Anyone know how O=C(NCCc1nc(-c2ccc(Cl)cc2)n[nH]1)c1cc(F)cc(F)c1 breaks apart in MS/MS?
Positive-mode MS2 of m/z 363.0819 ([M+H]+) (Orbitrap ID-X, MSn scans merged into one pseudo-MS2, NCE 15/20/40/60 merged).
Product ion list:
Peak m/z & height \\
43.0291 & 25 \\
54.0338 & 92 \\
69.0447 & 68 \\
111.0240 & 33 \\
118.0525 & 34 \\
125.0152 & 39 \\
129.0101 & 41 \\
131.0303 & 106 \\
138.0105 & 183 \\
139.0057 & 36 \\
141.0147 & 625 \\
141.0259 & 157 \\
153.0214 & 128 \\
206.0481 & 999 \\
345.0712 & 42 \\
363.0815 & 793 \\
